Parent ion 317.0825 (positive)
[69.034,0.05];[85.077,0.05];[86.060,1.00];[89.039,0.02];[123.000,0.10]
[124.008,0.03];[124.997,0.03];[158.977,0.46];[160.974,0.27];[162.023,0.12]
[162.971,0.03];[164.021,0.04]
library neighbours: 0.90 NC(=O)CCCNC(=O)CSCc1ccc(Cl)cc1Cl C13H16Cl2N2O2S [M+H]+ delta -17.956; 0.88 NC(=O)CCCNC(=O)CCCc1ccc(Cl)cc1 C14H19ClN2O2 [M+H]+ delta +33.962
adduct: [M+H]+
formula: C14H18Cl2N2O2
precursor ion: C14H19Cl2N2O2+
smiles: c1cc(CCCC(=O)NCCCC(N)=O)cc(Cl)c1Cl
instrument: Bruker timsTOF Pro 2
collision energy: 60 eV
ccs: 164.3
